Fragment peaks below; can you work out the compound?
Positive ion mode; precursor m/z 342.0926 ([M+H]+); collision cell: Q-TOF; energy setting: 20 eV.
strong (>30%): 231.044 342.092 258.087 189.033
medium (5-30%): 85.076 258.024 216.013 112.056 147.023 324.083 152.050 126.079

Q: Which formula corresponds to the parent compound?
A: C14H16FN3O4S
Q: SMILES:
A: CCCc1noc(CS(=O)(=O)CC(=O)Nc2cccc(F)c2)n1
